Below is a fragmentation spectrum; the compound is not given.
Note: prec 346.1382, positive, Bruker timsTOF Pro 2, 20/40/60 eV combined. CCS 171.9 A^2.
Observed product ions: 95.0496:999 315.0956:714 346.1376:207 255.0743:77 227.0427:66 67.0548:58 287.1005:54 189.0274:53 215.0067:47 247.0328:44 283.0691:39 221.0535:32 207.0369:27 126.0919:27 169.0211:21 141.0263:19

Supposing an [M+H]+ ion, M works out to 346.1382 - 1.0073 = 345.1309 Da.
Formula: C15H18F3N3O3, +2.6 ppm, RDBE 7 (one of 67 candidates at 10 ppm).
Which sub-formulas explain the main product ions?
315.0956 C14H14F3N2O3+, loss of methylamine (CH5N)
287.1005 C13H14F3N2O2+, loss of C2H5NO
255.0743 C12H10F3N2O+, loss of C3H9NO2
227.0427 C10H6F3N2O+, loss of C5H13NO2
189.0274 C7H4F3N2O+, loss of C8H15NO2
95.0496 C6H7O+, loss of C9H12F3N3O2
67.0548 C5H7+, loss of C10H12F3N3O3
Substructures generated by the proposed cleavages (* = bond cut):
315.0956 *C(=O)C1CCCC1Nc1nc(C(F)(F)F)ccc1C(=O)OC
287.1005 *C1CCCC1Nc1nc(C(F)(F)F)ccc1C(=O)OC
189.0274 *Nc1nc(C(F)(F)F)ccc1C(*)=O
95.0496 *C(=O)C1CCCC1*
Structure: CNC(=O)C1CCCC1Nc1nc(C(F)(F)F)ccc1C(=O)OC (C15H18F3N3O3).
